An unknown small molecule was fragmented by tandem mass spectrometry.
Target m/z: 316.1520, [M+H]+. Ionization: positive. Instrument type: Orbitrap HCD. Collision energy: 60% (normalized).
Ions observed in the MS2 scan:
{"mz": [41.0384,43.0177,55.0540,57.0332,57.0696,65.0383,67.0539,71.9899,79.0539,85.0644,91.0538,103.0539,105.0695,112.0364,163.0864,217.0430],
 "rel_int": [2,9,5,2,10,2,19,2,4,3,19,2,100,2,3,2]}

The [M+H]+ assignment implies a neutral mass of 316.1520 - 1.0073 = 315.1447 Da.
How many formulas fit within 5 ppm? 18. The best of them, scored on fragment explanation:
C16H20F3NO2 +0.3 ppm, 96%
C14H17N7O2 +1.1 ppm, 98%
C11H18FN7O3 -2.5 ppm, 98%
C14H25N3OS2 +2.6 ppm, 98%
Fragment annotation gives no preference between C16H20F3NO2 and C14H17N7O2; C16H20F3NO2 is the formula (+0.3 ppm, RDBE 6).
Annotated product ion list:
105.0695 C8H9+, loss of C8H12F3NO2
91.0538 C7H7+, loss of C9H14F3NO2; benzyl/tropylium
79.0539 C6H7+, loss of C10H14F3NO2
67.0539 C5H7+, loss of C11H14F3NO2
57.0696 C4H9+, loss of C12H12F3NO2; butyl cation
55.0540 C4H7+, loss of C12H14F3NO2
43.0177 C2H3O+, loss of C14H18F3NO
Interpreted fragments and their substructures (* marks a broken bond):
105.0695 *CCc1ccccc1
91.0538 *Cc1ccccc1
79.0539 *c1ccccc1
Match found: C16H20F3NO2 / c1(CCC(=O)N(CC(F)(F)F)C2CCOCC2)ccccc1
Other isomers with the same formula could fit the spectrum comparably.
